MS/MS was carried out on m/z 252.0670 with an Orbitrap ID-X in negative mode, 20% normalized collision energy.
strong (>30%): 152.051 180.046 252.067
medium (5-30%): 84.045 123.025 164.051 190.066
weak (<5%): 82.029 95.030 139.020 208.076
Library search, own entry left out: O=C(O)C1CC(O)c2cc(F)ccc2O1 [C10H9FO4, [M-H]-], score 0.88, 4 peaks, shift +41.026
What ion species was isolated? [M-H]-
Neutral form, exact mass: 253.0750
Candidate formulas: C10H14F3NOS (-2.1 ppm), C13H13F2NS (+2.4 ppm), C12H12FNO4 (-3.0 ppm); 12 CHNOPSFCl formulas within 5 ppm
What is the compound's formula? C12H12FNO4
Report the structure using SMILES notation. O=C(O)C1CC(O)CN1C(=O)c1ccc(F)cc1
